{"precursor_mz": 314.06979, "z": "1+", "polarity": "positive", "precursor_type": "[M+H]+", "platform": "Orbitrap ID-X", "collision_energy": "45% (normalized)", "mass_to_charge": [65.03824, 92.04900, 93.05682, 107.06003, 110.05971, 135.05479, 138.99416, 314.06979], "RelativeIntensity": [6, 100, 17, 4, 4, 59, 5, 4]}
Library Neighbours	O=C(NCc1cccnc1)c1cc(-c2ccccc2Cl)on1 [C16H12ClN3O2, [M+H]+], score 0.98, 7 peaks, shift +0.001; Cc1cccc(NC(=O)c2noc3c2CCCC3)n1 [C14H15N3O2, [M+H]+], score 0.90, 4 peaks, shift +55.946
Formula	C16H12ClN3O2
Precursor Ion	C16H13ClN3O2+
Fragments	135.05479 C7H7N2O+; 93.05682 C6H7N+; 92.04900 C6H6N+
Smiles	O=C(NCc1cccnc1)c1c[nH]c2ccc(Cl)cc2c1=O
